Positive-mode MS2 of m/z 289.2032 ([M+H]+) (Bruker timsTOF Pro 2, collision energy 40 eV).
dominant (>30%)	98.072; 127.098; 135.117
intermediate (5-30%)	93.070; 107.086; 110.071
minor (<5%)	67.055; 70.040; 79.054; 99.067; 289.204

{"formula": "C16H24N4O", "precursor_ion": "C16H25N4O+", "groups": "amide", "smiles": "CCn1cnnc1CNC(=O)C1C2CC3CC(C2)CC1C3", "name": "N-[(4-ethyl-4H-1,2,4-triazol-3-yl)methyl]adamantane-2-carboxamide"}
